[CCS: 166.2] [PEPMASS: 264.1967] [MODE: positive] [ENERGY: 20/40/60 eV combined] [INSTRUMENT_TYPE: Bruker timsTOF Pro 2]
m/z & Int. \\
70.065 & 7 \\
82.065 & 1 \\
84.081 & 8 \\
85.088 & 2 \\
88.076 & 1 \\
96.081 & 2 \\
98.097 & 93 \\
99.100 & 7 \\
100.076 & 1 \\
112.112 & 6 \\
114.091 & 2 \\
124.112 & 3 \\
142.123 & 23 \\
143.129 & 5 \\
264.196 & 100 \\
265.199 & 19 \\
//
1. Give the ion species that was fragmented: [M+H]+
2. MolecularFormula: C16H25NO2
3. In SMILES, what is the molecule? Cc1cccc(C)c1OC1CCN(CCCO)CC1
